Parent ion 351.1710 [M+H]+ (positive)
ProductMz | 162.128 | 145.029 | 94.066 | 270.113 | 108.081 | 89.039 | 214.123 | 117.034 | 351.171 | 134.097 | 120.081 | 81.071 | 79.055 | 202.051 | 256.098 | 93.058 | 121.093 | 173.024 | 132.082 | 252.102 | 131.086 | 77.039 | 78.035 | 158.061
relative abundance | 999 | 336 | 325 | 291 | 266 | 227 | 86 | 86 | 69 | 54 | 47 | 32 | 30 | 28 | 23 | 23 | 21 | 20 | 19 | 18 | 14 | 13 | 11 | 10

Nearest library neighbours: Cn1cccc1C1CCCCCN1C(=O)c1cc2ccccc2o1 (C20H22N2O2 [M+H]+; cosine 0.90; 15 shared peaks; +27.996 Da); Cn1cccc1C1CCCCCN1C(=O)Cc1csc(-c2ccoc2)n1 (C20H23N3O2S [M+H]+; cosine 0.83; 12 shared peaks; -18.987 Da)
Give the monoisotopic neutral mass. 350.1630
Anyone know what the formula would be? C21H22N2O3
What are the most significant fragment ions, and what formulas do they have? 270.113 C16H16NO3+; 214.123 C14H16NO+; 162.128 C11H16N+; 145.029 C9H5O2+; 117.034 C8H5O+; 108.081 C7H10N+; 94.066 C6H8N+; 89.039 C7H5+
Report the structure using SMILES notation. Cn1cccc1C1CCCCCN1C(=O)c1cc2ccccc2c(=O)o1
Which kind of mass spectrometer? Bruker timsTOF Pro 2
Which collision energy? 20/40/60 eV combined
Collision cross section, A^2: 180.7
